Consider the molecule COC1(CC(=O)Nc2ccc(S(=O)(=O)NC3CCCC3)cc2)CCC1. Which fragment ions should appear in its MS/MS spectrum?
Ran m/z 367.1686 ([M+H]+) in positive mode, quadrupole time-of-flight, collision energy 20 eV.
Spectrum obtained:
intense (>30%): 188.1073 [C12H14NO+] / 335.1434 [C17H23N2O3S+]
moderate (5-30%): 127.0758 [C7H11O2+] / 156.0120 [C6H6NO2S+] / 173.0386 / 187.0998 [C12H13NO+] / 241.1010 [C11H17N2O2S+] / 250.0535 [C12H12NO3S+] / 267.0802 [C12H15N2O3S+] / 293.1328 [C15H21N2O2S+]
faint (<5%): 85.0653 [C5H9O+] / 159.0681 [C10H9NO+] / 186.0916 [C12H12NO+] / 199.0175 [C7H7N2O3S+] / 271.1807 / 367.1689 [C18H27N2O4S+]
Ion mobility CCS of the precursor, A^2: 199.0
